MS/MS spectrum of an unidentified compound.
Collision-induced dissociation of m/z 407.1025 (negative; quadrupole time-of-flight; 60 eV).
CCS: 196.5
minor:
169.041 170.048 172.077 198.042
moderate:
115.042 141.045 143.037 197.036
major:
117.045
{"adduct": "[M-H]-", "neutral_mass": "408.1102", "precursor_ion": "C20H16ClN6O2-", "fragments": "197.036 C11H5N2O2-; 172.077 C11H10NO-; 143.037 C7H3N4-", "formula": "C20H17ClN6O2", "rdbe": "15", "groups": "amide, benzene ring, aryl chloride", "smiles": "c1(CC)onc(-c2ccccc2Cl)c1C(=O)NCc1nnnn1-c1ccccc1"}
